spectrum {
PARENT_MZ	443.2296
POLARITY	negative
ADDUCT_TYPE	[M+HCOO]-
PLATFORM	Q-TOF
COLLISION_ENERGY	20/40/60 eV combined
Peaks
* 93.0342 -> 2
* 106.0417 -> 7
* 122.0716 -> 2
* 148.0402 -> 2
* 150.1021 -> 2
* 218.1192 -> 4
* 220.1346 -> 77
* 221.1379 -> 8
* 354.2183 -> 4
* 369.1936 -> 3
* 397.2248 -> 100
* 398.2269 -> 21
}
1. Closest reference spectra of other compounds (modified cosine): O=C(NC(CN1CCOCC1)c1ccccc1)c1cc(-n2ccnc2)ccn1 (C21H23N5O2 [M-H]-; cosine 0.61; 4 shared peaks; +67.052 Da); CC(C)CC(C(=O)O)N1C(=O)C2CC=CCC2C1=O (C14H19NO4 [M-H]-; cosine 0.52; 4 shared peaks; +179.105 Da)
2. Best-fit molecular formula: C22H30N4O3
3. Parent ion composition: C23H31N4O5-
4. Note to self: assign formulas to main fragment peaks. 397.2248 C22H29N4O3-, 354.2183 C21H28N3O2-, 220.1346 C13H18NO2-, 218.1192 C13H16NO2-, 106.0417 C5H4N3-
5. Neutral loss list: CH2O2 (formic acid from the adduct) to 397.2248
6. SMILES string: c1ccc(O)cc1CN(C(=O)Nc1cc(C2CCC2)nn1C)C1CCC(O)CC1
